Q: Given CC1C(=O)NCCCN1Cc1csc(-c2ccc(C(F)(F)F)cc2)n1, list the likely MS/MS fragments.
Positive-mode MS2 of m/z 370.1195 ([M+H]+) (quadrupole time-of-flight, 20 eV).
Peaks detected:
    84.082, 7 = C5H10N+
    242.026, 18 = C11H7F3NS+
    271.052, 21 = C12H10F3N2S+
    285.067, 58 = C13H12F3N2S+
    299.083, 24 = C14H14F3N2S+
    342.125, 100 = C16H19F3N3S+
    370.120, 35 = C17H19F3N3OS+
